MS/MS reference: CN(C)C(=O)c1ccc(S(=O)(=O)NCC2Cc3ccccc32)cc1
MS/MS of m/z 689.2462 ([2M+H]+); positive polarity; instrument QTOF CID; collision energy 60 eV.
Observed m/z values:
91.055	10	C7H7+
117.071	14	C9H9+
120.082	59	C8H10N+
132.081	25	C9H10N+
133.089	28	C9H11N+
148.076	100	C9H10NO+
212.038	53	C9H10NO3S+
